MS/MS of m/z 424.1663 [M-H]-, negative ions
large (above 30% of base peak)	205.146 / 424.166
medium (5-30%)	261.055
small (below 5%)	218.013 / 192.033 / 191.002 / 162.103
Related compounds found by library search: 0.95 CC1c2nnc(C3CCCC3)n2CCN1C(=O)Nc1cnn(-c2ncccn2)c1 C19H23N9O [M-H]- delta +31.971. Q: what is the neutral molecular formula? C21H24ClN7O. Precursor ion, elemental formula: C21H23ClN7O-. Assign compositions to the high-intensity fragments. 261.055 C12H10ClN4O-; 205.146 C11H17N4-. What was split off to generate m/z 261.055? C9H13N3. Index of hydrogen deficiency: 13. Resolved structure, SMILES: CC1c2nnc(C3CCCC3)n2CCN1C(=O)Nc1cnn(-c2ccccc2Cl)c1. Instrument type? Bruker timsTOF Pro 2. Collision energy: 20 eV. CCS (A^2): 215.6.
